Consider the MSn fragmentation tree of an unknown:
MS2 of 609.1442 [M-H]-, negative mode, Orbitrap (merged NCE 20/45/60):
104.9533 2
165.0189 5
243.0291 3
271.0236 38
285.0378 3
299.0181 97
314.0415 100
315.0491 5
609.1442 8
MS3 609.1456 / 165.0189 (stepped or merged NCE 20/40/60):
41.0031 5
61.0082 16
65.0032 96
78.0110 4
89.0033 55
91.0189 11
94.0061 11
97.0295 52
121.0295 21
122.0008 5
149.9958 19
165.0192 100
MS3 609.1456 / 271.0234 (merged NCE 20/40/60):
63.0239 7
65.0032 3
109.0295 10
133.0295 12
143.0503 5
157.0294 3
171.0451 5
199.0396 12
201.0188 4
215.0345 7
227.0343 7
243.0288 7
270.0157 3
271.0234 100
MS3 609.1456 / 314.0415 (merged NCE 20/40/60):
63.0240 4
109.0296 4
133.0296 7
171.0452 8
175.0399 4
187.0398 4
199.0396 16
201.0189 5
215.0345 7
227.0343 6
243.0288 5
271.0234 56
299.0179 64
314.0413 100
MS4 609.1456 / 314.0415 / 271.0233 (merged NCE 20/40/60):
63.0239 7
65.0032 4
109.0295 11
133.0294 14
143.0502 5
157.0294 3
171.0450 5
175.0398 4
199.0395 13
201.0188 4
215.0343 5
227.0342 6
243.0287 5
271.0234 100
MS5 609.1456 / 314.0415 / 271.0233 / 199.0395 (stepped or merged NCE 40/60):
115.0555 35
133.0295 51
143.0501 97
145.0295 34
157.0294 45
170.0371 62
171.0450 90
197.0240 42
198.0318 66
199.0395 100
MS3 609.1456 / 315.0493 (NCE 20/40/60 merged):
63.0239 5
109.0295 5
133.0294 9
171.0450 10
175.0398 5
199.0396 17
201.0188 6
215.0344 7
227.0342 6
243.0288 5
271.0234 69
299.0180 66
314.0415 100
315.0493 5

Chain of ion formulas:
C27H29O16-, minus C13H22O10 gives C14H7O6-
C27H29O16-, minus C11H19O9 gives C16H10O7-, minus C2H3O gives C14H7O6-
C27H29O16-, minus C11H18O9 gives C16H11O7-
formula: C27H30O16
class: Flavonoid glycosides
smiles: COc1cc(O)c2c(=O)c(OC3OC(CO)C(O)C(O)C3OC3OCC(O)C(O)C3O)c(-c3ccc(O)c(O)c3)oc2c1
